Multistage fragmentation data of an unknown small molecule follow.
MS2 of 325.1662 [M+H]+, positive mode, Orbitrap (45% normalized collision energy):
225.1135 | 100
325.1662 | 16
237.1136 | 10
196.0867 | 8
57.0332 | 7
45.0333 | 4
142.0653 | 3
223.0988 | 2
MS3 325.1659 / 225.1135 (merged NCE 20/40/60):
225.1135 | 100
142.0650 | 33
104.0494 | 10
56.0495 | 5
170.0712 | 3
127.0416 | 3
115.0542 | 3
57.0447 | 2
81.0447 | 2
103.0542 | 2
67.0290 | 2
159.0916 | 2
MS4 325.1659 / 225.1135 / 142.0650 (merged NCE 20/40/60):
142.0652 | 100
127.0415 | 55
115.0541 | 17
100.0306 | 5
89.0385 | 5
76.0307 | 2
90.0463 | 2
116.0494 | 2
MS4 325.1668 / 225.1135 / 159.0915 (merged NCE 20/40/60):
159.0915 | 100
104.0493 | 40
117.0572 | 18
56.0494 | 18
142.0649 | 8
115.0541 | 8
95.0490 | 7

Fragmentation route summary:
C18H21N4O2+, minus C5H8O2 gives C13H13N4+
Q: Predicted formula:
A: C18H20N4O2
Q: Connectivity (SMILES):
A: c12ccnn1c(N(C)CC1COCCO1)cc(-c1ccccc1)n2
